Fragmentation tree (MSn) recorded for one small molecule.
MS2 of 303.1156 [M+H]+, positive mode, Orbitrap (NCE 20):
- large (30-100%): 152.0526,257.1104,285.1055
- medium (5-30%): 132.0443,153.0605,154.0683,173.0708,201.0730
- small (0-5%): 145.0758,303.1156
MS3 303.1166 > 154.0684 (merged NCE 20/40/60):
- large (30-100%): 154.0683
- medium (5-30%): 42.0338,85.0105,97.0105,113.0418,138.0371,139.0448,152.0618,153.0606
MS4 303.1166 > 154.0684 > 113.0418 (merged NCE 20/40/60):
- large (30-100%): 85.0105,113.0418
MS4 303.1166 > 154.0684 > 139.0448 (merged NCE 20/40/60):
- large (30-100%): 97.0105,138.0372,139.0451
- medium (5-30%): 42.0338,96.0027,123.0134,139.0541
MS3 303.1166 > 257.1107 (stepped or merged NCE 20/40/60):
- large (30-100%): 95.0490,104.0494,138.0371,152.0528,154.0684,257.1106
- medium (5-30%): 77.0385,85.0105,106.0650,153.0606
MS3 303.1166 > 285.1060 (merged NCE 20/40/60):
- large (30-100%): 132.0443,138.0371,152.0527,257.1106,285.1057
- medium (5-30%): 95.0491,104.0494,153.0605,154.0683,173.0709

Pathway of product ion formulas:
C16H19N2O2S+ -(C8H7NO2)-> C8H12NS+ -(C2H3N)-> C6H9S+
C16H19N2O2S+ -(C8H7NO2)-> C8H12NS+ -(CH3)-> C7H9NS+
C16H19N2O2S+ -(CH2O2)-> C15H17N2S+
C16H19N2O2S+ -(H2O)-> C16H17N2OS+
formula: C16H18N2O2S
smiles: CC(=NNC(=O)C(O)c1ccccc1)c1ccc(CC)s1
